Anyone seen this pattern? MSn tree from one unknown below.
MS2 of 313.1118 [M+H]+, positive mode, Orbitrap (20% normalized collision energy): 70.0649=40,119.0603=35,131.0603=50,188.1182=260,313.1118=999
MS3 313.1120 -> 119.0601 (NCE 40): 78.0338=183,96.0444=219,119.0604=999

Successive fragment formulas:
C16H17N4OS+ -(C9H10N2OS)-> C7H7N2+
formula	C16H16N4OS
smiles	O=C(Nc1cccs1)N(Cc1cnc2ccccn12)C1CC1
